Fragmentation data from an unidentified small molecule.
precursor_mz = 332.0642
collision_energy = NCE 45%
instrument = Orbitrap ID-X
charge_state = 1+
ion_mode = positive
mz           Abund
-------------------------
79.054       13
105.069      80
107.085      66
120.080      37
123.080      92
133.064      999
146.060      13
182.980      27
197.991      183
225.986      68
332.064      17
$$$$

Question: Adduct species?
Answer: [M+H]+
Question: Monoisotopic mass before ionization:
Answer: 331.0572
Question: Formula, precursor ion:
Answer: C17H19BrNO+
Question: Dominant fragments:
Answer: 225.986 C9H9BrNO+, 197.991 C8H9BrN+, 133.064 C9H9O+, 107.085 C8H11+, 105.069 C8H9+
Question: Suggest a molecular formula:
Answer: C17H18BrNO
Question: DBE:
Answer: 9
Question: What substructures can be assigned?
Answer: amide; benzene ring; aryl bromide
Question: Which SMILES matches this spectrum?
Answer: Cc1cc(C)cc(C(=O)Nc2c(C)cc(Br)cc2C)c1
